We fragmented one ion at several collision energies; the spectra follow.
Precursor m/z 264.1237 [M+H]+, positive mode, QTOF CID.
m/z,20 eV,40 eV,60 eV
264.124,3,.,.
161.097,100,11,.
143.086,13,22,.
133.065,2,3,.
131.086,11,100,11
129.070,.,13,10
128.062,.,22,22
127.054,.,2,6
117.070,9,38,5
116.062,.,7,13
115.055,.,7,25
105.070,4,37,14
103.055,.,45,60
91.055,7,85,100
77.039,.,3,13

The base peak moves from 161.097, C11H13O+, at the lowest energy to 91.055, C7H7+, at the highest.
{"fragments": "161.097 C11H13O+; 143.086 C11H11+; 131.086 C10H11+; 129.070 C10H9+; 128.062 C10H8+; 117.070 C9H9+; 116.062 C9H8+; 115.055 C9H7+", "formula": "C14H17NO4", "smiles": "O=C(O)CNC(=O)C1(c2ccccc2)CCOCC1"}
